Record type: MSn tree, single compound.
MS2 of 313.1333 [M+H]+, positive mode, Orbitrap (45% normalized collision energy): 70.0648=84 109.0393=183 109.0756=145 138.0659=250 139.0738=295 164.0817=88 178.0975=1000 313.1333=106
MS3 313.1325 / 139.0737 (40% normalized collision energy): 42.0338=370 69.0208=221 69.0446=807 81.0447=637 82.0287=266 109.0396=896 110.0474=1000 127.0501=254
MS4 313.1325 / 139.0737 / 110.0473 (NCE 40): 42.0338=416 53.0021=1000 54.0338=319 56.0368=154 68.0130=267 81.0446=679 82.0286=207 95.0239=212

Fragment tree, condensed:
C13H21N4O3S+, minus C7H12NO2S gives C6H9N3O+, minus CH3N gives C5H6N2O+
{"formula": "C13H20N4O3S", "smiles": "C1CC(N(C)S(=O)(=O)C2CC2)CN1c1nccc(OC)n1"}
